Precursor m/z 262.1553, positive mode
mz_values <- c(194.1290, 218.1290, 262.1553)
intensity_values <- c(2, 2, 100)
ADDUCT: [M+H]+
NEUTRAL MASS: 261.1477
FORMULA: C14H19N3O2
GROUPS: amide, pyridine, morpholine
SMILES: C1COCCN1c1cc(CNC(=O)C2CC2)ccn1
INSTRUMENT: Orbitrap ID-X
COLLISION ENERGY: NCE 20%
